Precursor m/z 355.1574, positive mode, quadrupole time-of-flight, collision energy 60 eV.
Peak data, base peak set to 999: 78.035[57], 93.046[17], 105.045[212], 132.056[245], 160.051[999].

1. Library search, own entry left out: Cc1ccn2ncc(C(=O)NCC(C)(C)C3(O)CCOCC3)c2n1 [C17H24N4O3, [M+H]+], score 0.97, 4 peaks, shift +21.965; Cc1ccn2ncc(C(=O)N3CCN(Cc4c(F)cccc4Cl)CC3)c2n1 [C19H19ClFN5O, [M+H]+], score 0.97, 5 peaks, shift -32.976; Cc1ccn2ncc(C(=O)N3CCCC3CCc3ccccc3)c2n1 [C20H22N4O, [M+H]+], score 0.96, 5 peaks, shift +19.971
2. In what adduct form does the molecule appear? [M+H]+
3. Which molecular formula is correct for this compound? C19H19FN4O2
4. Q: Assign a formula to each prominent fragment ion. 160.051 C8H6N3O+; 132.056 C7H6N3+
5. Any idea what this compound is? 4-(4-fluorophenoxy)-1-{5-methylpyrazolo[1,5-a]pyrimidine-3-carbonyl}piperidine
6. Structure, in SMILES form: C1CN(C(=O)c2cnn3ccc(C)nc23)CCC1Oc1ccc(F)cc1
